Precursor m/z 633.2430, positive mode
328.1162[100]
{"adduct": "[2M+Na]+", "formula": "C16H19NO5", "fragments": "328.1162 C16H19NNaO5+", "instrument": "Bruker timsTOF Pro 2", "collision_energy": "stepped 20/40/60 eV", "ccs": "253.5"}
